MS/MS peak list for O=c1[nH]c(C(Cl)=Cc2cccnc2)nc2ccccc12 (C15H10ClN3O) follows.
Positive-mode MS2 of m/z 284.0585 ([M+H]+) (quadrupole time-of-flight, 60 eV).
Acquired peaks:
145.040	17
129.045	100
117.045	12
102.034	24
92.049	16
90.034	18
78.034	10
77.039	9
CCS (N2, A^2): 171.8
